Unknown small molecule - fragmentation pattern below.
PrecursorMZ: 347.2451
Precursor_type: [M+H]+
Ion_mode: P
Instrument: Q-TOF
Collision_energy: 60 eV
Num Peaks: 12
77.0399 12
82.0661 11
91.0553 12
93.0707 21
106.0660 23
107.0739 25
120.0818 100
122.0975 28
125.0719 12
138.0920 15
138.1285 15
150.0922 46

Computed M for [M+H]+: 347.2451 - 1.0073 = 346.2378
The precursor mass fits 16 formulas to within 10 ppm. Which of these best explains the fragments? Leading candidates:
C12H30N10S +0.8 ppm, 74%
C19H30N4O2 +2.7 ppm, 96%
C12H27FN10O +7.2 ppm, 96%
C24H30N2 -8.9 ppm, 74%
Fragment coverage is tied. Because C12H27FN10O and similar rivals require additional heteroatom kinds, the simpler C19H30N4O2 is chosen (+2.7 ppm; RDBE 7).
Explained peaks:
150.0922 C9H12NO+, loss of C10H19N3O
138.1285 C9H16N+, loss of C10H15N3O2
138.0920 C8H12NO+, loss of C11H19N3O
122.0975 C8H12N+, loss of C11H19N3O2
120.0818 C8H10N+, loss of C11H21N3O2
107.0739 C7H9N+, loss of C12H22N3O2
106.0660 C7H8N+, loss of C12H23N3O2
93.0707 C7H9+, loss of C12H22N4O2
91.0553 C7H7+, loss of C12H24N4O2
Interpreted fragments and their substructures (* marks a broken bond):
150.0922 *Cc1c(C)cc(C)nc1OC
138.1285 *C1CCN(CC(=C)C)CC1
138.0920 *c1c(C)cc(C)nc1OC
122.0975 *C(=C)CN1CCC(*)CC1
Result: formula C19H30N4O2, SMILES C=C(C)CN1CCC(NC(=O)NCc2c(C)cc(C)nc2OC)CC1
